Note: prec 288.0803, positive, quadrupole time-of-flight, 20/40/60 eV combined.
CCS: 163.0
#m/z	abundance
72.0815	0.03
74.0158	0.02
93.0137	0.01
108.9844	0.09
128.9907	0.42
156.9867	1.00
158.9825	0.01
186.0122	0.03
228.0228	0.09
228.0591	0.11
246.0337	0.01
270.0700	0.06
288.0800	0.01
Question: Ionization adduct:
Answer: [M+H]+
Question: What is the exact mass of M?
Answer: 287.0724
Question: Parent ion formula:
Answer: C13H16ClFNO3+
Question: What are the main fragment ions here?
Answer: 228.0591 C11H12ClFNO+, 228.0228 C10H8ClFNO2+, 156.9867 C7H3ClFO+, 128.9907 C6H3ClF+, 108.9844 C6H2Cl+
Question: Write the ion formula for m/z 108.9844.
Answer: C6H2Cl+
Question: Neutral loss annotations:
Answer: C2H4O2 (acetic acid) to 228.0591
Question: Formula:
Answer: C13H15ClFNO3
Question: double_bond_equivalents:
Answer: 6
Question: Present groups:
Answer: carboxylic acid, amide, benzene ring, aryl fluoride, aryl chloride
Question: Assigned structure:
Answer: C(CN(C(=O)c1ccc(Cl)c(F)c1)C(C)C)C(=O)O
